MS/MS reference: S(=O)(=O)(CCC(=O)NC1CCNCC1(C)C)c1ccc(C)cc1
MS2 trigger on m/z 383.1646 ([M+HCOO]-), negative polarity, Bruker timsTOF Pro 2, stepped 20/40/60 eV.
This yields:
(91.055,7%) (155.017,94%) (337.159,100%)
Ion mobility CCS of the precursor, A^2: 191.4
